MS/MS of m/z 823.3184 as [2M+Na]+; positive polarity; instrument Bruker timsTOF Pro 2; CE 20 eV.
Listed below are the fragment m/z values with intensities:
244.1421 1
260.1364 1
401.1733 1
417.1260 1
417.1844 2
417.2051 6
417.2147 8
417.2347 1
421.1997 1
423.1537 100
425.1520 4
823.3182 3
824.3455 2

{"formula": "C22H20N6O2", "smiles": "O=C(NC1CCCN(C(=O)c2cnc3[nH]nnc3c2)C1)c1ccc2ccccc2c1", "name": "N-(1-{3H-[1,2,3]triazolo[4,5-b]pyridine-6-carbonyl}piperidin-3-yl)naphthalene-2-carboxamide"}
